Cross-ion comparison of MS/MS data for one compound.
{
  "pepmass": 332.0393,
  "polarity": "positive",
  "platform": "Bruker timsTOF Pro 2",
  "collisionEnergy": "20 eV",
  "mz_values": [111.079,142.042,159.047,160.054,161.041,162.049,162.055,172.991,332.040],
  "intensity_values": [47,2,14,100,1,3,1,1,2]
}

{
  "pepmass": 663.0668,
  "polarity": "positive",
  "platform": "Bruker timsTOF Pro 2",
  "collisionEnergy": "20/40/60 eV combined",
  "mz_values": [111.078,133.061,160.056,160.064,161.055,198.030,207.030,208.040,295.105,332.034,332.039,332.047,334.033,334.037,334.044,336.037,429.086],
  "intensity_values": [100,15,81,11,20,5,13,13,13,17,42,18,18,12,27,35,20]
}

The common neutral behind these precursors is 331.0320 from 332.0393 as [M+H]+; 331.0298 from 663.0668 as [2M+H]+.
Which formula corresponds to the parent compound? C13H15Cl2N3OS. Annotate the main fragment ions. from the [2M+H]+ precursor, 332.039 C13H16Cl2N3OS+, 160.056 C5H10N3OS+. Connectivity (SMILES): Cc1nnc(CS(=O)C(C)c2ccc(Cl)c(Cl)c2)n1C.
